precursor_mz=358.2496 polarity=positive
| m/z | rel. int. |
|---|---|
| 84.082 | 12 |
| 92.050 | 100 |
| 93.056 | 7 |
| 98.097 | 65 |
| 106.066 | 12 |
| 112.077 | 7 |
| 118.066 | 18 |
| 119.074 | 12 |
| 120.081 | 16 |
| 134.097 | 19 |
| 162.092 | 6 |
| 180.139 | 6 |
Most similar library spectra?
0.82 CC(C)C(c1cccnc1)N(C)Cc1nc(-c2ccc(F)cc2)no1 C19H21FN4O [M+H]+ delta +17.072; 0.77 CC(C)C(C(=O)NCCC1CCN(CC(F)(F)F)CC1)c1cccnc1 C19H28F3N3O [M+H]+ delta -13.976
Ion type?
[M+H]+
What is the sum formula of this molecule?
C21H31N3O2
Lost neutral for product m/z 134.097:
C12H20N2O2
Elucidated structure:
CC(C)C(C(=O)N1CCC(CN2CCCCC2=O)CC1)c1cccnc1
Name:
1-({1-[3-methyl-2-(pyridin-3-yl)butanoyl]piperidin-4-yl}methyl)piperidin-2-one
Instrument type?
Bruker timsTOF Pro 2
CE:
60 eV
Collision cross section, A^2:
184.7
